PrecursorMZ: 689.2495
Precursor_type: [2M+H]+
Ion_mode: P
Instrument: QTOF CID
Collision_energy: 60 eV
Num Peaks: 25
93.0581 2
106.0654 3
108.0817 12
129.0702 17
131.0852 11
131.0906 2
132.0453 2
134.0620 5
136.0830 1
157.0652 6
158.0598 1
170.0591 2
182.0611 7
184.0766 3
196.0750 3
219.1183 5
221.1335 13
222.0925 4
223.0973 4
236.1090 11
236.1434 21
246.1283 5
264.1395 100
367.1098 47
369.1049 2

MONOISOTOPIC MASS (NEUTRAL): 344.1195. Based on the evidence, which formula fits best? C18H20N2O3S. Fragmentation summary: 264.1395 C18H18NO+; 246.1283 C18H16N+; 236.1434 C17H18N+; 222.0925 C15H12NO+; 157.0652 C11H9O+; 131.0852 C10H11+; 129.0702 C10H9+; 108.0817 C7H10N+. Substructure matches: amide; sulfonamide; benzene ring. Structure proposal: NS(=O)(=O)Cc1cccc(NC(=O)C2CCCc3ccccc32)c1.
